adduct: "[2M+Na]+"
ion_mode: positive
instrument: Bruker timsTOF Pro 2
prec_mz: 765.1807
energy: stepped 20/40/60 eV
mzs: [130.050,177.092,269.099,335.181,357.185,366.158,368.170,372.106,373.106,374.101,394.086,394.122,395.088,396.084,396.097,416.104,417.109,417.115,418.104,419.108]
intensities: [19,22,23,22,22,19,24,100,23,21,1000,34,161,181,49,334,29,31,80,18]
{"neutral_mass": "371.0958", "formula": "C17H22ClNO4S", "smiles": "CC(C)(C(=O)N1CCOC(c2cccc(Cl)c2)C1)S(=O)(=O)C1CC1"}
